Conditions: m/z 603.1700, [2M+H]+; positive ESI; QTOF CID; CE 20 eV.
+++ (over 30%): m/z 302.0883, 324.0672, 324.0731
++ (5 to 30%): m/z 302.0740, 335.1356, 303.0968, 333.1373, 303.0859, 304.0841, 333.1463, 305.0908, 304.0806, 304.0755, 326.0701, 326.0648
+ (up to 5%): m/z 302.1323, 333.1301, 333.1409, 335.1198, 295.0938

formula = C13H19NO3S2
fragments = 302.0883 C13H20NO3S2+
smiles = CCS(=O)(=O)C1CCN(C(=O)c2ccc(C)s2)CC1
